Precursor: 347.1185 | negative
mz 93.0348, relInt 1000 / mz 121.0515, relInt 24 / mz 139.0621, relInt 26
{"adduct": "[M-H]-", "neutral_mass": "348.1256", "formula": "C16H20N4O3S", "smiles": "n1(C)nc(SC)c(C(N)=O)c1NC(=O)CCCOc1ccccc1", "instrument": "Bruker timsTOF Pro 2", "collision_energy": "40 eV", "ccs": "188.2"}
